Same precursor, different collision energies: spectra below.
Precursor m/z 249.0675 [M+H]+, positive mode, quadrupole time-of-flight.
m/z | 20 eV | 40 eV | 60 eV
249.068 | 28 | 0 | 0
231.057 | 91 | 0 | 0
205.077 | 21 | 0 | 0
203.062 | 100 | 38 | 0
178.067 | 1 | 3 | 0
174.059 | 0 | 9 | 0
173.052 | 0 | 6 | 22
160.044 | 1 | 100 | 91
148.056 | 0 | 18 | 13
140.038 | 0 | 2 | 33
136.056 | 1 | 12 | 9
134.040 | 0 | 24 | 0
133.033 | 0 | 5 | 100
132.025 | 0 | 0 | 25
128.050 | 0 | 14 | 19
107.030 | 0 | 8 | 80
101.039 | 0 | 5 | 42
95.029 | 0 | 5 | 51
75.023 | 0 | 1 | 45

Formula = C12H9FN2O3
Smiles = Cc1cc(=O)c(C(=O)O)nn1-c1ccccc1F
